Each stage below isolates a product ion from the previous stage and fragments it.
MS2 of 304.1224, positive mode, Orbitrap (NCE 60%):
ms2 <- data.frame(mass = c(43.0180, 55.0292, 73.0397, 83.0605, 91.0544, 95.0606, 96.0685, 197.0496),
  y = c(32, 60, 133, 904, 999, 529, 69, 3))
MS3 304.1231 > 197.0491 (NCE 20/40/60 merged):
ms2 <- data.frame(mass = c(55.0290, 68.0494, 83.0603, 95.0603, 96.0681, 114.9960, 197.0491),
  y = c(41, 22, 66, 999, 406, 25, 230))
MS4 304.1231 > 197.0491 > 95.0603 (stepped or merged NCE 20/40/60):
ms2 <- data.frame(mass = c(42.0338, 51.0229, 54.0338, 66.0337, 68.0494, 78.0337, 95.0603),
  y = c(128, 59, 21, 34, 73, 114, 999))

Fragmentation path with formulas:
C14H18N5OS+ -(C7H9N)-> C7H9N4OS+ -(C2H2N2OS)-> C5H7N2+
What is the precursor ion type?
[M+H]+
Which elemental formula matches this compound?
C14H17N5OS
What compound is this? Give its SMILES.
Cc1ccn(CC(=O)NNC(=S)NCc2ccccc2)n1
